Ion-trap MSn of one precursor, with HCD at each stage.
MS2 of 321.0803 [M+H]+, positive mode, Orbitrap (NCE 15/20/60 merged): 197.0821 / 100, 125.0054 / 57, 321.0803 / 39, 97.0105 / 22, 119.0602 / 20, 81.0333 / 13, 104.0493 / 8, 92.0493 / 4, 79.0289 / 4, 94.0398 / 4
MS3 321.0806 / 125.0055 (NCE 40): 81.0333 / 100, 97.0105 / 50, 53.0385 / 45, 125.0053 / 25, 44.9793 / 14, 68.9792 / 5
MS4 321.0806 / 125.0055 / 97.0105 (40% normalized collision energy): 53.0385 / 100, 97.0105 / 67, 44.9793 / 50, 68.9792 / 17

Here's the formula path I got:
C17H13N4OS+, minus C11H8N4 gives C6H5OS+, minus CO gives C5H5S+
{"formula": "C17H12N4OS", "smiles": "Oc1ccc(Sc2ccc3nnc(-c4ccccc4)n3n2)cc1"}
